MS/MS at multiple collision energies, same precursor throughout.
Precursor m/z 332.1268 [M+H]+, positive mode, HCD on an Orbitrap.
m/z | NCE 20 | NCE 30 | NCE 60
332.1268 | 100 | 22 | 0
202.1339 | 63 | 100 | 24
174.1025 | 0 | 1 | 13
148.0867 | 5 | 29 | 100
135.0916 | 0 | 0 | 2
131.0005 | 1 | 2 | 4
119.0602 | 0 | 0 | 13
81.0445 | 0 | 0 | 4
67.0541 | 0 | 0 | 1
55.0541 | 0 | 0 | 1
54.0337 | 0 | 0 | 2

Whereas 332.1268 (C16H19ClN5O+) is the most intense fragment under gentle conditions, 148.0867 (C8H10N3+) prevails under harsh ones.
Anyone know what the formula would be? C16H18ClN5O
Proposed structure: Clc1cnc(OC2CCN(c3ccnc(C4CC4)n3)CC2)nc1
